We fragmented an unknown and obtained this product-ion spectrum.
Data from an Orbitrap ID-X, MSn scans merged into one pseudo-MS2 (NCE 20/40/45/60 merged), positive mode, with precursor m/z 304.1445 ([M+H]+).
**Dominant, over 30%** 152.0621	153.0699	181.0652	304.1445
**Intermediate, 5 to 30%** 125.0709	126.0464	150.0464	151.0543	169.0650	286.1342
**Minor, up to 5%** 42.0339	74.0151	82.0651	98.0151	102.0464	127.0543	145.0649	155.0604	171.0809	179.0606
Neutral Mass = 303.1372
Precursor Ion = C19H18N3O+
Formula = C19H17N3O
Smiles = Cc1cc(C)nc(NC(=O)c2ccc(-c3ccccc3)cc2)n1
Name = N-(4,6-dimethyl-2-pyrimidinyl)[1,1'-biphenyl]-4-carboxamide
